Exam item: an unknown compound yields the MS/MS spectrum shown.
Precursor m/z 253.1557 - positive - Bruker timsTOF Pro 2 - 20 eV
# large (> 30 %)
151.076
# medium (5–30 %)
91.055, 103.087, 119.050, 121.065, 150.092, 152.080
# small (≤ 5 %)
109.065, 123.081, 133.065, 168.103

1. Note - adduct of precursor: [M+H]+
2. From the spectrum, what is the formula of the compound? C13H20N2O3
3. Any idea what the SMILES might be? COc1cccc(C(CO)NC(=O)NC(C)C)c1
